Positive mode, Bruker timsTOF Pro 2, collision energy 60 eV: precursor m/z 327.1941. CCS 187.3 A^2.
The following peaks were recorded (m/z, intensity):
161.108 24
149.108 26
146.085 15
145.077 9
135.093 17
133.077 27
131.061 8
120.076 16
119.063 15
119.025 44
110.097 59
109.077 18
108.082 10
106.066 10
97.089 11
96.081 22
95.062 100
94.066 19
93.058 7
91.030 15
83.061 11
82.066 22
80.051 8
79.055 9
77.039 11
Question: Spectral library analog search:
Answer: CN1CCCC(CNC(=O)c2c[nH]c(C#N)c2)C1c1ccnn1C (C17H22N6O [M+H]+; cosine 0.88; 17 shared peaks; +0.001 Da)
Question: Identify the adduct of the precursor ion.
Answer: [M+H]+
Question: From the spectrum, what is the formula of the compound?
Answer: C17H22N6O
Question: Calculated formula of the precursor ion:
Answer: C17H23N6O+
Question: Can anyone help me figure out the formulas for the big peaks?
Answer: 119.025 C6H3N2O+; 110.097 C7H12N+; 95.062 C5H7N2+
Question: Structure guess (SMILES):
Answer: CN1CCCC(CNC(=O)c2cc(C#N)c[nH]2)C1c1ccnn1C
